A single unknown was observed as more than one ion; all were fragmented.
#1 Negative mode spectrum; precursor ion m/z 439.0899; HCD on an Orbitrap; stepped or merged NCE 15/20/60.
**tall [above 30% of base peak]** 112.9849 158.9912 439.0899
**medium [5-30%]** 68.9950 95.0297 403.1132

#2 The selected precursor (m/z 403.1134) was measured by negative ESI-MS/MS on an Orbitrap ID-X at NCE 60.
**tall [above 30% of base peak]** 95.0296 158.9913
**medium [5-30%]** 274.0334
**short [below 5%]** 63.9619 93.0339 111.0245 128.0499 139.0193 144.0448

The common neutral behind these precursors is 404.1205 from 439.0899 as [M+Cl]-; 404.1207 from 403.1134 as [M-H]-.
FORMULA	C20H21FN2O4S
FRAGMENTS	from the [M-H]- precursor, 95.0296 C6H4F-
SMILES	COCCCNC(=O)Cn1cc(S(=O)(=O)c2ccc(F)cc2)c2ccccc21
